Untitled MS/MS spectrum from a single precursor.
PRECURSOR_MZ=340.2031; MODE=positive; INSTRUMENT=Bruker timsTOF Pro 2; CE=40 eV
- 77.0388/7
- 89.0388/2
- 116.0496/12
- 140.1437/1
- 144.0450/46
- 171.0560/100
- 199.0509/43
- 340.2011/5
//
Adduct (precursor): [M+H]+
What's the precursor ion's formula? C20H26N3O2+
Peak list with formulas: 199.0509 C11H7N2O2+; 171.0560 C10H7N2O+; 77.0388 C6H5+
Assignment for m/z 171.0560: C10H7N2O+
Formula: C20H25N3O2
What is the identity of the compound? 2-[4-methyl-4-(propan-2-yl)piperidine-1-carbonyl]-5-phenoxypyrazine
Structure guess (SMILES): O(c1ccccc1)c1cnc(C(=O)N2CCC(C)(C(C)C)CC2)cn1
